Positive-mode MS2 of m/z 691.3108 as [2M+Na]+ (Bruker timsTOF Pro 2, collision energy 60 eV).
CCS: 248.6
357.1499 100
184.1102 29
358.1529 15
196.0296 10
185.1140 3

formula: C17H20F2N4O
name: 2-benzyl-N-[1-(2,2-difluoroethyl)-1H-pyrazol-3-yl]pyrrolidine-1-carboxamide
smiles: O=C(Nc1ccn(CC(F)F)n1)N1CCCC1Cc1ccccc1
